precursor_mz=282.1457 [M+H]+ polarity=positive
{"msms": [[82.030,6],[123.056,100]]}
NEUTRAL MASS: 281.1376
CANDIDATE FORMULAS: C13H25ClFNS (+1.4 ppm), C16H18F3N (-2.5 ppm), C13H19N3O4 (+3.1 ppm), C11H16FN7O (-5.7 ppm), C8H17F2N7O2 (-9.8 ppm); 18 CHNOPSFCl formulas within 10 ppm
FORMULA: C13H19N3O4
GROUPS: carboxylic acid; amide; methoxy; pyrrolidine; pyrazole
SMILES: N1(C(=O)c2cn(C)nc2C)CCCC1(COC)C(=O)O
INSTRUMENT: Bruker timsTOF Pro 2
COLLISION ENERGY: 60 eV
CCS: 162.5
